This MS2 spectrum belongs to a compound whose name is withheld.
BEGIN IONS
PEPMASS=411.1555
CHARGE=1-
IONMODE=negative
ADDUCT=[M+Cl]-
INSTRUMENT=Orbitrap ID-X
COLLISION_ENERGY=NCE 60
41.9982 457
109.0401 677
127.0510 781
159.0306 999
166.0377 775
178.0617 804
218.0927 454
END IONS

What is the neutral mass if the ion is [M+Cl]-? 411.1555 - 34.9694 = 376.1861 Da.
Mass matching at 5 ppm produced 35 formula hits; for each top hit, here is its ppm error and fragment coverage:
C17H24N6O4 +0.5 ppm, 100%
C15H26F2N6OS +1.1 ppm, 71%
C17H32N2O3S2 +1.8 ppm, 68%
C18H20N10 -3.0 ppm, 75%
C11H25N10O3P +3.3 ppm, 100%
Parsimony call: C17H24N6O4 (+0.5 ppm, RDBE 9) beats C11H25N10O3P, which covers the fragments equally but needs more heteroatom kinds.
Key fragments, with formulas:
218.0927 C11H12N3O2-, loss of C6H12ClN3O2
178.0617 C8H8N3O2-, loss of C9H16ClN3O2
127.0510 C5H7N2O2-, loss of C12H17ClN4O2
109.0401 C5H5N2O-, loss of C12H19ClN4O3
41.9982 CNO-, loss of C16H24ClN5O3; cyanate
The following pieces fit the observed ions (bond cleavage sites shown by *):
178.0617 *C(=O)NC(Cc1cncn1C)C(*)=O
127.0510 *NC(=O)C1CCC(=O)N1
Spectrum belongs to L-Prolinamide,5-oxo-L-prolyl-3-methyl-L-histidyl- (C17H24N6O4); structure given as Cn1cncc1CC(NC(=O)C1CCC(=O)N1)C(=O)N1CCCC1C(N)=O.
